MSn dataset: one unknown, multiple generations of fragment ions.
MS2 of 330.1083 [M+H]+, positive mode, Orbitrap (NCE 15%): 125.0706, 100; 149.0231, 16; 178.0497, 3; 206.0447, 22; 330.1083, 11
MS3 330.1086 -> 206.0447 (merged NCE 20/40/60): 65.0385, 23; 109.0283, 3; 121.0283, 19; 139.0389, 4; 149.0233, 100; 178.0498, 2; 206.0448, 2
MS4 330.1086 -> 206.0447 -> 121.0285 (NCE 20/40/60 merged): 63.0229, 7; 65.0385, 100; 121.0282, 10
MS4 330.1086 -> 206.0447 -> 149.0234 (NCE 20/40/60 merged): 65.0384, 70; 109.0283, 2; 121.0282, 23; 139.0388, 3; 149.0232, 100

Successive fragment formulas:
C16H16N3O5+ -(C6H8N2O)-> C10H8NO4+ -(C3H3NO2)-> C7H5O2+
C16H16N3O5+ -(C6H8N2O)-> C10H8NO4+ -(C2H3NO)-> C8H5O3+
1. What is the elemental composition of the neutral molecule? C16H15N3O5
2. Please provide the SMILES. CC(=NNC(=O)CNC(=O)c1ccc2c(c1)OCO2)c1ccco1
3. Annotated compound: N-(2-{2-[1-(2-furyl)ethylidene]hydrazino}-2-oxoethyl)-1,3-benzodioxole-5-carboxamide
